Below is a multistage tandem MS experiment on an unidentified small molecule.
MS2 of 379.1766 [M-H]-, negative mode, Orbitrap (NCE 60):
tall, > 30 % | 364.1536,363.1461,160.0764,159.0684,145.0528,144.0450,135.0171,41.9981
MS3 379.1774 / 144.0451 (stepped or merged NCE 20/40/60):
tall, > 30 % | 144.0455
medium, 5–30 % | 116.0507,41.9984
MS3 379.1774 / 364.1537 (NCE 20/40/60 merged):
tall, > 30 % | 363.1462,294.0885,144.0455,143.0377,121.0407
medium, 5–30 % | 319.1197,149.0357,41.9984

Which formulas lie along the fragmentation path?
C21H23N4O3-, minus C12H17N3O2 gives C9H6NO-
C21H23N4O3-, minus CH3 gives C20H20N4O3-
What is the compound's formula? C21H24N4O3
In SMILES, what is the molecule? c1(CNC(=O)c2ccc3c(c2)NC(=O)C3(C)C)cccc(N2CCOCC2)n1
